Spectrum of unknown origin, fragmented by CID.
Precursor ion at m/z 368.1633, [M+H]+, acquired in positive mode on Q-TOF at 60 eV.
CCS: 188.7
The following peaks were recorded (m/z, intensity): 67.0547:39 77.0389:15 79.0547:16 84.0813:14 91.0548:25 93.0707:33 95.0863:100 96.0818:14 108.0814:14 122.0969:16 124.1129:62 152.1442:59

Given [M+H]+, one obtains M = 368.1633 - 1.0073 = 367.1560 Da.
Of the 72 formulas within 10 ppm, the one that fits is C19H26ClNO4 (+2.7 ppm, RDBE 7).
Here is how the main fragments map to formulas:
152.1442 C10H18N+, loss of C9H9ClO4
124.1129 C8H14N+, loss of C11H13ClO4
95.0863 C7H11+, loss of C12H16ClNO4
93.0707 C7H9+, loss of C12H18ClNO4
67.0547 C5H7+, loss of C14H20ClNO4
Substructure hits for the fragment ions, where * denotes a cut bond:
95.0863 *CC1(*)CCCCC1
93.0707 *CC1(*)CCCCC1
67.0547 *CCCCC*
These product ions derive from CC1CN(CCOc2ccc(C(=O)O)cc2Cl)CC2(CCCCC2)O1, molecular formula C19H26ClNO4.
